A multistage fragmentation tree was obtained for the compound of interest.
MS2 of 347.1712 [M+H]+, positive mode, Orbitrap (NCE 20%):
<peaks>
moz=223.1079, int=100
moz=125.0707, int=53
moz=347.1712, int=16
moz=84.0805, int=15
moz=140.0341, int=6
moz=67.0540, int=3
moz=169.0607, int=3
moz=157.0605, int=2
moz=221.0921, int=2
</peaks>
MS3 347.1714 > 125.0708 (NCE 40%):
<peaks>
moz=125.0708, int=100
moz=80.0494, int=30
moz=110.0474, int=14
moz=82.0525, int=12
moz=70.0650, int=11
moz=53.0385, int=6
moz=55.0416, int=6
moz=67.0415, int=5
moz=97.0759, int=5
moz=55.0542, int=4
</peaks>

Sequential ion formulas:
C17H23N4O4+ -(C11H14N2O3)-> C6H9N2O+
1. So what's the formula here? C17H22N4O4
2. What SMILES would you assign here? CCc1cnc(OC2CCN(C(=O)CN3C(=O)CCC3=O)CC2)nc1
